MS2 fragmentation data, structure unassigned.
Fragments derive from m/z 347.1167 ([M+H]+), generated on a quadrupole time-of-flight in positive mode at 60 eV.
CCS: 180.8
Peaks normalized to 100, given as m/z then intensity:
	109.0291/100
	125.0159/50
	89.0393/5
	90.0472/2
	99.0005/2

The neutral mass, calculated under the [M+H]+ assumption, is 347.1167 - 1.0073 = 346.1094 Da.
Formula: C18H19ClN2O3, +2.9 ppm, RDBE 10 (one of 91 candidates at 10 ppm).
Reading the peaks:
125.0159 C7H6Cl+, loss of C11H14N2O3; chlorobenzyl
109.0291 C6H5O2+, loss of C12H15ClN2O
89.0393 C7H5+, loss of C11H15ClN2O3
Proposed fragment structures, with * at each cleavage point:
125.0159 *Cc1ccccc1Cl
109.0291 *C(=O)c1ccoc1C
89.0393 *Cc1ccccc1*
Annotation: Cc1occc1C(=O)N1CCN(C(=O)Cc2ccccc2Cl)CC1, C18H19ClN2O3
